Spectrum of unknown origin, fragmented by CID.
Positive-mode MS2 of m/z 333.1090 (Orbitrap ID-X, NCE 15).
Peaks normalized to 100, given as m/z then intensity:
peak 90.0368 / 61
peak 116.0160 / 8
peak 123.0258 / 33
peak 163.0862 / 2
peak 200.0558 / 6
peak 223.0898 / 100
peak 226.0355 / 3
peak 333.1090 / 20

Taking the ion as [M+H]+, the neutral mass is 333.1090 - 1.0073 = 332.1017 Da.
39 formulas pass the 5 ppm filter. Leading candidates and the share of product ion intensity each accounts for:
C17H20N2OS2 +0.1 ppm, 100%
C14H18F2N2O3S +3.3 ppm, 96%
C14H21FN2O2S2 -3.4 ppm, 100%
C8H21ClN6O4S -4.9 ppm, 83%
Tied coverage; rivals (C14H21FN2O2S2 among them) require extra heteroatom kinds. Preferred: C17H20N2OS2, +0.1 ppm, RDBE 9.
Key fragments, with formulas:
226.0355 C10H12NOS2+, loss of C7H9N
223.0898 C11H15N2OS+, loss of C6H6S
200.0558 C9H14NS2+, loss of C8H7NO
123.0258 C7H7S+, loss of C10H14N2OS
116.0160 C4H6NOS+, loss of C13H15NS
90.0368 C3H8NS+, loss of C14H13NOS
Bond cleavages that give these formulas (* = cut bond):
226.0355 *C(=O)N1CCSC(c2cccs2)CC1
223.0898 *CN(CCS*)C(=O)Nc1ccccc1C
200.0558 *N1CCSC(c2cccs2)CC1
123.0258 *CCC(*)c1cccs1
Result: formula C17H20N2OS2, SMILES Cc1ccccc1NC(=O)N1CCSC(c2cccs2)CC1
Stereochemistry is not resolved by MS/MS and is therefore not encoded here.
